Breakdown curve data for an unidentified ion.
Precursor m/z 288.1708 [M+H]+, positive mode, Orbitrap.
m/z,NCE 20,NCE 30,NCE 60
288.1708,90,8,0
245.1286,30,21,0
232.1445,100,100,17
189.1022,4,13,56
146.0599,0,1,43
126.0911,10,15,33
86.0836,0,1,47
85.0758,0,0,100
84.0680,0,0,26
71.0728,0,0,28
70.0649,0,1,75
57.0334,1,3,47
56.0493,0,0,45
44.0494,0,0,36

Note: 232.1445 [C13H18N3O+] is the top peak at low CE, replaced by 85.0758 [C4H9N2+] once the energy is high.
{"fragments": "245.1286 C14H17N2O2+; 232.1445 C13H18N3O+; 189.1022 C11H13N2O+; 146.0599 C9H8NO+; 126.0911 C7H12NO+; 86.0836 C4H10N2+; 85.0758 C4H9N2+; 84.0680 C4H8N2+", "formula": "C16H21N3O2", "smiles": "C(C)C(=O)N1CCN(CCOc2ccccc2C#N)CC1"}
